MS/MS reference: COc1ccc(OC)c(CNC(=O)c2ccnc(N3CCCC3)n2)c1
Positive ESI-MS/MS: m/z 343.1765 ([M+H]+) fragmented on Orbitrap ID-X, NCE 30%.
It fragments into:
<5%:
149.095 / 150.102 [C8H12N3+] / 152.071 [C8H10NO2+]
5-30%:
121.065 [C8H9O+] / 123.080 [C8H11O+] / 139.075 [C8H11O2+] / 343.176 [C18H23N4O3+]
>30%:
151.075 [C9H11O2+]
